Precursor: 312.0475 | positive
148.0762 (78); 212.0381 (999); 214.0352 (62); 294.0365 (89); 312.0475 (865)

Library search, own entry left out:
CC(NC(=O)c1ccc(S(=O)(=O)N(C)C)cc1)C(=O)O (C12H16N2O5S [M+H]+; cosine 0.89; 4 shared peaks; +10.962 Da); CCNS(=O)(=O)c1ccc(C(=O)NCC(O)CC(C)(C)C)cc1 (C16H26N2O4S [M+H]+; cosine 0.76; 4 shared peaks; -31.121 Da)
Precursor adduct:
[M+H]+
Which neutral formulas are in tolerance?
C12H13N3O3S2 (+1.3 ppm), C9H14NO9P (-1.3 ppm), C7H13F4N3O2S2 (+5.4 ppm), C12H16ClF2NS2 (+6.9 ppm), C11H12ClF2NO5 (+9.7 ppm); 71 CHNOPSFCl formulas within 10 ppm
Neutral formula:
C12H13N3O3S2
Main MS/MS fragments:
294.0365 C12H12N3O2S2+; 212.0381 C9H10NO3S+
Calc. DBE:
8
Output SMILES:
CN(C)S(=O)(=O)c1ccc(C(=O)Nc2nccs2)cc1
Proper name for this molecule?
4-(dimethylsulfamoyl)-N-(1,3-thiazol-2-yl)benzamide
Instrument:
Bruker timsTOF Pro 2
Which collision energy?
20 eV
CCS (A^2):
174.2
